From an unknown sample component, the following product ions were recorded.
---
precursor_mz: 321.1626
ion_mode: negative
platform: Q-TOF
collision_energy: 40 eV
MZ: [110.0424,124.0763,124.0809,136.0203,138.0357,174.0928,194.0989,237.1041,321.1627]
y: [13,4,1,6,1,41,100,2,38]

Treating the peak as [M-H]- leaves a neutral of 321.1626 + 1.0073 = 322.1699 Da.
Accurate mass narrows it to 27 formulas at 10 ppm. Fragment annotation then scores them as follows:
C10H23FN8OS -0.2 ppm, 96%
C17H23FN2O3 +1.9 ppm, 99%
C11H24FN6O2P +5.1 ppm, 96%
C10H20F2N8O2 +6.7 ppm, 96%
Result: C17H23FN2O3 explains the most MS/MS signal at +1.9 ppm, RDBE 7.
Subformula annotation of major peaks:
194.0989 C11H13FNO-, loss of C6H9NO2
174.0928 C11H12NO-, loss of C6H10FNO2
136.0203 C7H3FNO-, loss of C10H19NO2
110.0424 C6H5FN-, loss of C11H17NO3
Candidate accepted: CC(C)(C)C(=O)Nc1ccc(F)c(C(=O)NC2CCCOC2)c1, C17H23FN2O3.
